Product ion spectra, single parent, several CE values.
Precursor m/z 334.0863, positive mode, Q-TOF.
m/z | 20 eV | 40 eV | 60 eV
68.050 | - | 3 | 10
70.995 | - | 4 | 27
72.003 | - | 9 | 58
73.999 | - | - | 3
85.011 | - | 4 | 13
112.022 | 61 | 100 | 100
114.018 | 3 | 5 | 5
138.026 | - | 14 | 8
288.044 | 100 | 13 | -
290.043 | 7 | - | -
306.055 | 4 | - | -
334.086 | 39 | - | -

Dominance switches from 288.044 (C13H10N3O3S+) to 112.022 (C5H6NS+) across the collision energy range.
How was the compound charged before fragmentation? [M+H]+
List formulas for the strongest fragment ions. 288.044 C13H10N3O3S+, 112.022 C5H6NS+
Determine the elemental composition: C15H15N3O4S
Propose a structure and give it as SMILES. CCOC(=O)c1c(C)oc2ncn(Cc3nc(C)cs3)c(=O)c12
